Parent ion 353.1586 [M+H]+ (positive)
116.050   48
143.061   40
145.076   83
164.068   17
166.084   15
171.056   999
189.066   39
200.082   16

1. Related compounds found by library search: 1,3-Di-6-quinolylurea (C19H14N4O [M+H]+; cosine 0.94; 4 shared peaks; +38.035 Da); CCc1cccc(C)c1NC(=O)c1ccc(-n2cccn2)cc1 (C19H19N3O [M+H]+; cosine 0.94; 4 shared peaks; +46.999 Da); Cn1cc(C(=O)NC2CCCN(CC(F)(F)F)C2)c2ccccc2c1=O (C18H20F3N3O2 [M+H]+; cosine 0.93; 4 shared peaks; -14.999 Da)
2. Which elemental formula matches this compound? C17H19F3N4O
3. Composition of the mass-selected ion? C17H20F3N4O+
4. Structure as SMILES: O=C(NCC1CCN(CC(F)(F)F)C1)c1cncn1-c1ccccc1
5. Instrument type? Orbitrap ID-X
6. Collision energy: NCE 45
